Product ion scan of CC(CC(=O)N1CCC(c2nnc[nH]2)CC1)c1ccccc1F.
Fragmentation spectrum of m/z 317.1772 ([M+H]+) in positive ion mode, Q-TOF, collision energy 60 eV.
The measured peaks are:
[103.0546,100] C8H7+; [151.0982,63] C7H11N4+; [123.0609,57] C8H8F+; [153.1138,39] C7H13N4+; [136.0873,39] C7H10N3+; [110.0717,29] C5H8N3+; [77.0392,27]; [108.0559,24] C5H6N3+; [109.0453,24] C7H6F+; [82.0655,18] C5H8N+; [96.0561,16] C4H6N3+; [124.0874,12] C6H10N3+; [82.0404,9] C3H4N3+; [70.0405,6] C2H4N3+; [109.0767,4]; [121.0635,4] C8H9O+; [92.0502,3]; [102.0471,3]; [120.0559,2] C6H6N3+; [97.0453,2] C6H6F+
Collision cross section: 173.8
